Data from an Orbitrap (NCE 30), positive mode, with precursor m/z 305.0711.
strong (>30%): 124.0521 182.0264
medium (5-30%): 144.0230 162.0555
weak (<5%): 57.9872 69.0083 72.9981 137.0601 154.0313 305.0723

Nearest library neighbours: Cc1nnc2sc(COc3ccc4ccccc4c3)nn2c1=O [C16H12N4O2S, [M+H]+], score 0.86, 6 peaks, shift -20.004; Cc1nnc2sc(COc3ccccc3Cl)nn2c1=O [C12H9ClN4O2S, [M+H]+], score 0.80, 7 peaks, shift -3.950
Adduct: [M+H]+
Identify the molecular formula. C13H12N4O3S
Precursor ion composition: C13H13N4O3S+
Interpreted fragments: 124.0521 C7H8O2+
Structure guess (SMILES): COc1ccc(OCc2nn3c(=O)c(C)nnc3s2)cc1
